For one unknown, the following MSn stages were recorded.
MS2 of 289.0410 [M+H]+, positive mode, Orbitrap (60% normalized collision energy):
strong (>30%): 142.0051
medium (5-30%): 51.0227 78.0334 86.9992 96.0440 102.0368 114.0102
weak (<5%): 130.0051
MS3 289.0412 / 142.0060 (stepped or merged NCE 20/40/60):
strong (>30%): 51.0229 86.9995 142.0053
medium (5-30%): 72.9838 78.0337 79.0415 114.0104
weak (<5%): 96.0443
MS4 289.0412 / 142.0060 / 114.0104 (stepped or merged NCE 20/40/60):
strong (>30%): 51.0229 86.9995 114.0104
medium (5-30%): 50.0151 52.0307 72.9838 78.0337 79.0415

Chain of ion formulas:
C11H14ClN2O3S+, minus C5H9NO2S gives C6H5ClNO+, minus CO gives C5H5ClN+
Question: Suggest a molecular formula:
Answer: C11H13ClN2O3S
Question: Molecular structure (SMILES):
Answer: Cn1cc(Cl)cc1C(=O)NC1(C(=O)O)CCSC1
